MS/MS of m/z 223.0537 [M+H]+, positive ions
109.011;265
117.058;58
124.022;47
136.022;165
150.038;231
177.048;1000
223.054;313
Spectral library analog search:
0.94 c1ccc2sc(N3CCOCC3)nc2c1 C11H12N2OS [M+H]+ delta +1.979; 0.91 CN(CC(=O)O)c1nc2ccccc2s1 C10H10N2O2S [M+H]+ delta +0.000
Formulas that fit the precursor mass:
C10H10N2O2S (+0.6 ppm), C18H6 (-2.4 ppm), C7H11FN2O3S (-4.6 ppm); 8 CHNOPSFCl formulas within 5 ppm
Proposed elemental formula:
C10H10N2O2S
Formula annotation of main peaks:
177.048 C9H9N2S+
Which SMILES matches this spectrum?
Cc1nc(-c2cc(C(=O)O)n(C)c2)cs1
Instrument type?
Orbitrap ID-X
Which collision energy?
NCE 20/30/60 merged
